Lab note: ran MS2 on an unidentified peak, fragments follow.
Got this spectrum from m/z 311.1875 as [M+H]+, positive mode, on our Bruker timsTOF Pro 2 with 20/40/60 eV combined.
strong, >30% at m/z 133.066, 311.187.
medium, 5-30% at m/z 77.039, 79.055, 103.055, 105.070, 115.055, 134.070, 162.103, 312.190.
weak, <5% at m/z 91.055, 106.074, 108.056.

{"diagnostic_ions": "91.055 = benzyl/tropylium, 77.039 = phenyl", "formula": "C18H22N4O", "groups": "amide; aniline nitrogen; benzene ring; piperidine; pyrimidine", "smiles": "CCc1ccccc1C(=O)NC1CCCN(c2ncccn2)C1"}
